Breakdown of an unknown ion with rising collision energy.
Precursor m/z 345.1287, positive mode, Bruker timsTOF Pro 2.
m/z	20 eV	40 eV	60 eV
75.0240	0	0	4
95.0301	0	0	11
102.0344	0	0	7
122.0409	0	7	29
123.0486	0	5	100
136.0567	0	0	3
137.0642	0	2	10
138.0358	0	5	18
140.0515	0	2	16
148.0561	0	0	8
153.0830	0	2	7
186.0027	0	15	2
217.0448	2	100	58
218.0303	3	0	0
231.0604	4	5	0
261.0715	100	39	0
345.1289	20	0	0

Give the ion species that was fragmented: [M+H]+. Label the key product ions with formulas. 261.0715 C10H14FN2O3S+; 217.0448 C8H10FN2O2S+; 186.0027 C7H5FNO2S+; 122.0409 C7H5FN+; 95.0301 C6H4F+. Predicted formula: C15H21FN2O4S. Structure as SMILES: CNS(=O)(=O)c1ccc(N2CCOC3(CCCOC3)C2)c(F)c1. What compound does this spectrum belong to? 4-{1,8-dioxa-4-azaspiro[5.5]undecan-4-yl}-3-fluoro-N-methylbenzene-1-sulfonamide.
